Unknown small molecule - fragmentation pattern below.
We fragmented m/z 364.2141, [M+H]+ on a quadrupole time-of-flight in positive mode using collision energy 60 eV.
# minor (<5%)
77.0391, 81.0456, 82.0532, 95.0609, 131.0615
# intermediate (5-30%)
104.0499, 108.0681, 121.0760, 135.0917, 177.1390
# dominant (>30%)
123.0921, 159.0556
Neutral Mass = 363.2059
Precursor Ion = C21H26N5O+
Fragments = 177.1390 C11H17N2+, 159.0556 C9H7N2O+, 135.0917 C8H11N2+, 123.0921 C7H11N2+, 121.0760 C7H9N2+, 108.0681 C6H8N2+, 104.0499 C7H6N+, 77.0391 C6H5+
Diagnostic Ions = 77.0391 = phenyl
Formula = C21H25N5O
Rdbe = 12
Groups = amide, benzene ring, imidazole, pyrazole
Smiles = Cn1nc(C(=O)N2CC(C)(C)C2c2nccn2CC2CC2)c2ccccc21
